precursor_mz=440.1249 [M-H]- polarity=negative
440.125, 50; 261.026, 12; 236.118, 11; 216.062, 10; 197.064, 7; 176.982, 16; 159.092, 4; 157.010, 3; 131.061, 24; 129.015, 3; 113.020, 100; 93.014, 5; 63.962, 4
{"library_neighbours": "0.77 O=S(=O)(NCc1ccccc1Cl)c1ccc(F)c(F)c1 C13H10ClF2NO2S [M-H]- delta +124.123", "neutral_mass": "441.1323", "formula": "C23H21F2N3O2S", "fragments": "236.118 C15H14N3-; 159.092 C10H11N2-; 131.061 C8H7N2-; 113.020 C6H3F2-; 93.014 C6H2F-; 63.962 O2S-", "smiles": "CCn1c(CCc2ccccc2NS(=O)(=O)c2cc(F)ccc2F)nc2ccccc21", "name": "N-{2-[2-(1-ETHYL-1H-1,3-BENZODIAZOL-2-YL)ETHYL]PHENYL}-2,5-DIFLUOROBENZENE-1-SULFONAMIDE", "instrument": "Orbitrap ID-X", "collision_energy": "stepped or merged NCE 20/60"}
